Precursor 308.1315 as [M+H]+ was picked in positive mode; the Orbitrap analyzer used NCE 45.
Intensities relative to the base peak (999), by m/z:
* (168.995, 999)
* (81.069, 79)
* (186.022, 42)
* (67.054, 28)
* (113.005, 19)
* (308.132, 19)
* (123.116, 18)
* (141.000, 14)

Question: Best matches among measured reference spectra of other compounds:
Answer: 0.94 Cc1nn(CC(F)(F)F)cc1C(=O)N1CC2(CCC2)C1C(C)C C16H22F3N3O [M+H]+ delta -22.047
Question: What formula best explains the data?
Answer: C16H21NO3S
Question: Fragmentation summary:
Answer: 186.022 C7H8NO3S+; 168.995 C7H5O3S+; 81.069 C6H9+
Question: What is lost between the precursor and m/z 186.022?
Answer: C9H14
Question: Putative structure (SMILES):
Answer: c12c(csc1C(=O)N1C(C)CC3CCCCC31)OCCO2
